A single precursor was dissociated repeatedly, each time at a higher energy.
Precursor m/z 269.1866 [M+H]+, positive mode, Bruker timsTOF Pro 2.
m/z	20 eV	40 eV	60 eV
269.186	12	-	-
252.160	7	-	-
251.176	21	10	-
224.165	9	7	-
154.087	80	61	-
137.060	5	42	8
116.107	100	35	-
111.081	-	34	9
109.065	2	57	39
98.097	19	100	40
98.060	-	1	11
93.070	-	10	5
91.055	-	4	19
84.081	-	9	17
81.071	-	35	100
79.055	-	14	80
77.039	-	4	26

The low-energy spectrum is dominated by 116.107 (C6H14NO+), the high-energy spectrum by 81.071 (C6H9+).
Which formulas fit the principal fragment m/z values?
251.176 C14H23N2O2+; 154.087 C8H12NO2+; 137.060 C8H9O2+; 116.107 C6H14NO+; 111.081 C7H11O+; 109.065 C7H9O+; 98.097 C6H12N+; 98.060 C5H8NO+
From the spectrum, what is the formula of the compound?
C14H24N2O3
Q: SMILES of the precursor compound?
CC1CCN(C(=O)CCC2(C)CCC(=O)N2)CC1O
